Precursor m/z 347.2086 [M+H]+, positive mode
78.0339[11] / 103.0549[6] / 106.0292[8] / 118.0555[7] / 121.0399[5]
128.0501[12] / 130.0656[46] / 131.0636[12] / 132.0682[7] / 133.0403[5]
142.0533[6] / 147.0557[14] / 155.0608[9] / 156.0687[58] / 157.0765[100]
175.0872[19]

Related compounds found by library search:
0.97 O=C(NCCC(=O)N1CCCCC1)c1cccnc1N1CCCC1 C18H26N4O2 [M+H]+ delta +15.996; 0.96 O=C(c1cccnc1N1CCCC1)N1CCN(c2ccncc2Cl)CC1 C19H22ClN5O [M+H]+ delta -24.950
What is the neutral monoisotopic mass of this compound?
346.2005
Candidate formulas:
C9H28FN8O3P (+2.1 ppm), C18H26N4O3 (+2.4 ppm), C17H30O7 (+6.3 ppm), C15H27F5N2O (-8.8 ppm); 26 CHNOPSFCl formulas within 10 ppm
Molecular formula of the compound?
C18H26N4O3
Elemental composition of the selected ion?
C18H27N4O3+
Which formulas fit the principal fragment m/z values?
175.0872 C10H11N2O+; 157.0765 C10H9N2+; 156.0687 C10H8N2+; 147.0557 C8H7N2O+; 130.0656 C9H8N+
Which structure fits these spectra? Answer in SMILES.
CCOC(=O)N1CCC(NC(=O)c2cccnc2N2CCCC2)CC1
Instrument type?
Bruker timsTOF Pro 2
Which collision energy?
60 eV
CCS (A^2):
190.5
